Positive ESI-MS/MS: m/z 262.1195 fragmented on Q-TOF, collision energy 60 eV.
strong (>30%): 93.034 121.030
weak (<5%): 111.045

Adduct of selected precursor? [M+H]+. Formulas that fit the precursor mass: C13H15N3O3 (+3.4 ppm), C12H20ClNO3 (-3.6 ppm), C8H16ClN7O (+6.7 ppm); 15 CHNOPSFCl formulas within 10 ppm. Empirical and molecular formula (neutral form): C13H15N3O3. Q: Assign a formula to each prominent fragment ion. 121.030 C7H5O2+; 93.034 C6H5O+. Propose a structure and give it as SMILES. c1(OCC)ccc(C(=O)Nc2nonc2CC)cc1.
